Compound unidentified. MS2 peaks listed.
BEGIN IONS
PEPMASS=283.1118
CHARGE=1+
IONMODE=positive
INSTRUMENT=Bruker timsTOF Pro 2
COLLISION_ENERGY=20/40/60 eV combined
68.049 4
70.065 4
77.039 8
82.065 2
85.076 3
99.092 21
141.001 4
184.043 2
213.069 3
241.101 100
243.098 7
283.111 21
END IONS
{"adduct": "[M+H]+", "neutral_mass": "282.1038", "precursor_ion": "C13H19N2O3S+", "fragments": "241.101 C11H17N2O2S+, 213.069 C9H13N2O2S+, 141.001 C6H5O2S+, 99.092 C5H11N2+, 85.076 C4H9N2+, 77.039 C6H5+, 70.065 C4H8N+, 68.049 C4H6N+", "diagnostic_ions": "77.039 = phenyl", "formula": "C13H18N2O3S", "rdbe": "6", "groups": "amide, sulfonamide, benzene ring", "name": "1-[4-(benzenesulfonyl)-1,4-diazepan-1-yl]ethan-1-one", "smiles": "CC(=O)N1CCCN(S(=O)(=O)c2ccccc2)CC1"}
